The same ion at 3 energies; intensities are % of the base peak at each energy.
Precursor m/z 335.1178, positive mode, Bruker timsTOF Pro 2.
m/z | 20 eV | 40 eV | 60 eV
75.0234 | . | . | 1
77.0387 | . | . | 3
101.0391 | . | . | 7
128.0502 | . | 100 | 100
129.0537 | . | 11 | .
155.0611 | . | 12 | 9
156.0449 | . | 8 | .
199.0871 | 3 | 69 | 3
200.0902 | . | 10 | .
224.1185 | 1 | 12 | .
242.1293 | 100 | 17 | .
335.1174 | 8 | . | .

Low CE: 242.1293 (C14H16N3O+) most intense. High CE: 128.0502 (C9H6N+) most intense.
Q: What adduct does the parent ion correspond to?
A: [M+H]+
Q: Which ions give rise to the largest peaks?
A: 242.1293 C14H16N3O+; 224.1185 C14H14N3+; 199.0871 C12H11N2O+; 155.0611 C10H7N2+; 128.0502 C9H6N+
Q: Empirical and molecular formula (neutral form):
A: C15H18N4O3S
Q: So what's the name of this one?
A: 4-(isoquinoline-1-carbonyl)-N-methylpiperazine-1-sulfonamide
Q: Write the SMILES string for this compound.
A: CNS(=O)(=O)N1CCN(C(=O)c2nccc3ccccc23)CC1
